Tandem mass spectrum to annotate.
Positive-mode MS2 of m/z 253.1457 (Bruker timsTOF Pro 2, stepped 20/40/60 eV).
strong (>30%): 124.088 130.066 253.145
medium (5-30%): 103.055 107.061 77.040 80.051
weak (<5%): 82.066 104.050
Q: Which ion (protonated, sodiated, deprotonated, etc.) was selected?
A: [M+H]+
Q: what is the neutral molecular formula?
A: C15H16N4
Q: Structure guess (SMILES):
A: Cc1cnc(NC(C)c2ccc(C#N)cc2)nc1C
Q: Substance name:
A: 4-{1-[(4,5-dimethylpyrimidin-2-yl)amino]ethyl}benzonitrile
